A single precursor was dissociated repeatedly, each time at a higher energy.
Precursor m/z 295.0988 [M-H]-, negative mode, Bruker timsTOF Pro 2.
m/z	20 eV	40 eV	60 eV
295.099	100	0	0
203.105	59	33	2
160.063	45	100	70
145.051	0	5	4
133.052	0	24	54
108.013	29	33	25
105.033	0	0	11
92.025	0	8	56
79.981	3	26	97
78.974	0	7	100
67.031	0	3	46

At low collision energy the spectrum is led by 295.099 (C11H15N6O2S-); at high energy, 78.974 (HNO2S-) takes over.
Formula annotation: C11H16N6O2S. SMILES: CCS(=O)(=O)NCCNc1cncc(-n2cccn2)n1.
